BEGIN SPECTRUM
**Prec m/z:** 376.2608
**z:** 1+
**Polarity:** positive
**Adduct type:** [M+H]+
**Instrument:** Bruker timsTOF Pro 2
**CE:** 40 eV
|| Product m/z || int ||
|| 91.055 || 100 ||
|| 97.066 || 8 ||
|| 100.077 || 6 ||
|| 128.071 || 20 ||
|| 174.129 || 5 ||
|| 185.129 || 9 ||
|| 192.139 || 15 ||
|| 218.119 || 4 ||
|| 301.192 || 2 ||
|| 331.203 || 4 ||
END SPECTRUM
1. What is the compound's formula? C21H33N3O3
2. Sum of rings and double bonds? 7
3. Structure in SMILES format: C1CC(CNC(=O)N2CCC(COCc3ccccc3)C2)(N(C)C)CCO1
